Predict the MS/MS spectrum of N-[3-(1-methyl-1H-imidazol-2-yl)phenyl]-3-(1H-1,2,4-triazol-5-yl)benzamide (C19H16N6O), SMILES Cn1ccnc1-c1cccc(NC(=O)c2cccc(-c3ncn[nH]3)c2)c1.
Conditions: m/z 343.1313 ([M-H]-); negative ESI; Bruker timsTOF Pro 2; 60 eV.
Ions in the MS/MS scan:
m/z 143.0480/1.00;144.0561/0.74 = C8H6N3-;184.0501/0.39;116.0500/0.24;141.0464/0.24 = C9H5N2-;115.0298/0.16;170.0720/0.12 = C10H8N3-;157.0648/0.06;257.0853/0.05;198.0700/0.05 = C11H8N3O-;115.0371/0.05;104.0395/0.03
Ion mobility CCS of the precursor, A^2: 192.6
